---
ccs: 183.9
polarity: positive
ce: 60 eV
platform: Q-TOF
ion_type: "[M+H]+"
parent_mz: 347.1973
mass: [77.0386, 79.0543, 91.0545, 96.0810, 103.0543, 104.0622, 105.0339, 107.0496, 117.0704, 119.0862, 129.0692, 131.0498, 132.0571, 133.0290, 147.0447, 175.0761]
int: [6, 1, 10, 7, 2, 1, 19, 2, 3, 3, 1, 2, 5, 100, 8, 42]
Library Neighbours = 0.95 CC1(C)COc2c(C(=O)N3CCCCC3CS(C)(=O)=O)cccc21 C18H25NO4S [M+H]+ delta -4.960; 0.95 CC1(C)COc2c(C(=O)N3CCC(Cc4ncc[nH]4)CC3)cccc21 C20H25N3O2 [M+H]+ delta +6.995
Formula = C19H26N2O4
Groups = amide, alcohol, benzene ring, piperidine
Smiles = CNC(=O)CC1(O)CCCN(C(=O)c2cccc3c2OCC3(C)C)C1
Name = 2-[1-(3,3-dimethyl-2,3-dihydro-1-benzofuran-7-carbonyl)-3-hydroxypiperidin-3-yl]-N-methylacetamide
